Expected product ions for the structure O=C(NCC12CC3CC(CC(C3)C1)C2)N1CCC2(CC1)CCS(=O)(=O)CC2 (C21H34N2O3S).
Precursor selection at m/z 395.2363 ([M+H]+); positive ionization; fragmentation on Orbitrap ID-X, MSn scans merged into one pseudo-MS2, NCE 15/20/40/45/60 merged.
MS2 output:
395.2358 : 98 C21H35N2O3S+
204.1050 : 100 C9H18NO2S+
165.1145 : 8 C10H15NO+
149.1321 : 19 C11H17+
121.1008 : 45 C9H13+
107.0851 : 11 C8H11+
93.0695 : 34 C7H9+
81.0695 : 8 C6H9+
